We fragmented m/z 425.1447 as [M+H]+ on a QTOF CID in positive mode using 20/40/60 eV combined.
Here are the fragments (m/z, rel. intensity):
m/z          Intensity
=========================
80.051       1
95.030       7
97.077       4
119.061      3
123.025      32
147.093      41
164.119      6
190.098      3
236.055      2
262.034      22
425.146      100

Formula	C22H21FN4O2S
Smiles	c1(CCNC(=O)c2sc(NC(=O)c3cccc(F)c3)cc2C)cnc(C2CC2)nc1
